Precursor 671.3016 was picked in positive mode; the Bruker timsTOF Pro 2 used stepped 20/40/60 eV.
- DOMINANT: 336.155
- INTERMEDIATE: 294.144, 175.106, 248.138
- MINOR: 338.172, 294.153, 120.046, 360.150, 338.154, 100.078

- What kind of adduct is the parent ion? [2M+H]+
- Monoisotopic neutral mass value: 335.1481
- Write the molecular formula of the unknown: C16H21N3O5
- Ion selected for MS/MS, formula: C32H43N6O10+
- Annotated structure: CC(=O)N(CC(=O)O)CC1CN(C(=O)Cc2cccnc2)CCO1
